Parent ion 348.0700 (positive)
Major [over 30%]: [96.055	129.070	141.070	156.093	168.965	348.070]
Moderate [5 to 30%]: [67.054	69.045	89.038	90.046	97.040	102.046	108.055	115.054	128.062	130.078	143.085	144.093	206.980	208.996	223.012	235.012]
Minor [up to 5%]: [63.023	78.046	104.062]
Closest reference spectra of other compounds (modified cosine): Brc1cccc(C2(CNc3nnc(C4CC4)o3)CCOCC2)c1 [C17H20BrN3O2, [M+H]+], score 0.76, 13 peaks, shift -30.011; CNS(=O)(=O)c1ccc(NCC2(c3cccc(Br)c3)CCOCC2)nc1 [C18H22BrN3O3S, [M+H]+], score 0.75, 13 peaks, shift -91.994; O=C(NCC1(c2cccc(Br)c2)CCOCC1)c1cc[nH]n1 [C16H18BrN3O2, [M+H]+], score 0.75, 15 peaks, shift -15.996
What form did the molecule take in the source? [M+H]+
Formula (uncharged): C16H18BrN3O
Annotated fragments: 168.965 C7H6Br+; 156.093 C12H12+; 141.070 C11H9+; 129.070 C10H9+; 96.055 C4H6N3+
Structure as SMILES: Brc1cccc(C2(CNc3ncccn3)CCOCC2)c1
MS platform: Orbitrap ID-X, MSn scans merged into one pseudo-MS2
Which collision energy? NCE 20/30/40/60 merged
